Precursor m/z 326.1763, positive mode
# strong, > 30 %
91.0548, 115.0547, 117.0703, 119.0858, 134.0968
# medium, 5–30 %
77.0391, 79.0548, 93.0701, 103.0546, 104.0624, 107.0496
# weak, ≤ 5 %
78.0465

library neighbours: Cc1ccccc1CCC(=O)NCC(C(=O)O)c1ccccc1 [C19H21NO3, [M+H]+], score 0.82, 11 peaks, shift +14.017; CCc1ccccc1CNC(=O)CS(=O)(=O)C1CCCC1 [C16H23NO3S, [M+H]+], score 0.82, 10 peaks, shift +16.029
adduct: [M+H]+
formula: C20H23NO3
precursor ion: C20H24NO3+
fragments: 134.0968 C9H12N+, 117.0703 C9H9+, 91.0548 C7H7+
rdbe: 10
smiles: c1(CC)ccc(CC(=O)NC(C)(Cc2ccccc2)C(=O)O)cc1
name: 2-[2-(4-ethylphenyl)acetamido]-2-methyl-3-phenylpropanoic acid
instrument: Bruker timsTOF Pro 2
collision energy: 60 eV
ccs: 175.1
